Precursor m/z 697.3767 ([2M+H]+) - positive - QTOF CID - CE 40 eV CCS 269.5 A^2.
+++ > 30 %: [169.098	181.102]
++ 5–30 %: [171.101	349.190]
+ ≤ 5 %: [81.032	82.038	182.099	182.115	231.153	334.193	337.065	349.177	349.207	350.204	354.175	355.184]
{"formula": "C22H24N2O2", "precursor_ion": "C44H49N4O4+", "fragments": "349.190 C22H25N2O2+, 181.102 C14H13+, 169.098 C8H13N2O2+", "smiles": "CC(NCC(=O)N(C)Cc1ccco1)c1ccc(-c2ccccc2)cc1"}
